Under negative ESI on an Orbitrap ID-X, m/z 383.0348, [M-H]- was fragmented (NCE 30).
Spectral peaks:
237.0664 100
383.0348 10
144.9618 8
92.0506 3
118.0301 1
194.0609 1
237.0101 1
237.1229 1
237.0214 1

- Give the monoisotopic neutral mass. 384.0432
- Formulas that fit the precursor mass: C11H7ClF2N10O2 (+2.8 ppm), C20H14Cl2N2O2 (-3.0 ppm), C10H16F3O10P (-3.2 ppm), C11H15ClF2N6OS2 (+4.0 ppm); 108 CHNOPSFCl formulas within 5 ppm
- Based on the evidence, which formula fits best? C20H14Cl2N2O2
- Identify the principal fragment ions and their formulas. 237.0664 C14H9N2O2-, 144.9618 C6H3Cl2-
- Report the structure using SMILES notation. C(=O)(Nc1ccc(C(=O)Nc2ccccc2)cc1)c1ccc(Cl)cc1Cl
